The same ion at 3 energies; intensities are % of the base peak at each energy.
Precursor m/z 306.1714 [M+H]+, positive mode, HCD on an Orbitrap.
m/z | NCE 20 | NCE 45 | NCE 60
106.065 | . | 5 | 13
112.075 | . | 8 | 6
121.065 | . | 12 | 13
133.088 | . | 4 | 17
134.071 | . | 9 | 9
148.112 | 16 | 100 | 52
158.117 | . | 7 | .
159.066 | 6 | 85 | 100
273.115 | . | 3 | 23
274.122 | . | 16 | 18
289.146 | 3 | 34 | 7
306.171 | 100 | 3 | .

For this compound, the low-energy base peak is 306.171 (C18H20N5+) and the high-energy base peak is 159.066 (C8H7N4+).
Assigned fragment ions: 289.146 C18H17N4+; 274.122 C17H14N4+; 273.115 C17H13N4+; 159.066 C8H7N4+
Give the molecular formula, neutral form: C18H19N5
Structure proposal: CC(C)c1ccc(C2N=C(N)Nc3nc4ccccc4n32)cc1
